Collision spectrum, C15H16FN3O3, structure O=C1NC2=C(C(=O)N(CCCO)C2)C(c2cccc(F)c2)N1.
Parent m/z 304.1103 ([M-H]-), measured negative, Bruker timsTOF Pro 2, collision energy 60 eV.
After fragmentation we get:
64.0063 [8]
75.0232 [9] = C6H3-
90.0094 [7] = C4N3-
96.0082 [3] = C4H2NO2-
121.0275 [4]
123.0197 [7] = C5H3N2O2-
134.0361 [24] = C6H4N3O-
149.0230 [20]
150.0319 [7]
162.0311 [100] = C7H4N3O2-
163.0400 [12]
176.0456 [3] = C8H6N3O2-
180.0859 [5]
181.0587 [5]
208.0742 [41] = C9H10N3O3-
214.0566 [5] = C12H7FN2O-
